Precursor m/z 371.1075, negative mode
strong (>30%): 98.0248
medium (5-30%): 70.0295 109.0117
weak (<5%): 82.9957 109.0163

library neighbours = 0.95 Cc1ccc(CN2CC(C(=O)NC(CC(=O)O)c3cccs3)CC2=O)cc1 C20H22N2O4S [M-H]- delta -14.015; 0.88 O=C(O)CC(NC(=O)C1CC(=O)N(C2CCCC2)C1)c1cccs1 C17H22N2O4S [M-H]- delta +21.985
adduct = [M-H]-
formula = C19H20N2O4S
precursor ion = C19H19N2O4S-
fragments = 109.0117 C6H5S-, 98.0248 C4H4NO2-, 70.0295 C3H4NO-
smiles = O=C(O)CC(NC(=O)C1CC(=O)N(Cc2ccccc2)C1)c1cccs1
instrument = Bruker timsTOF Pro 2
collision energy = 60 eV
ccs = 191.0
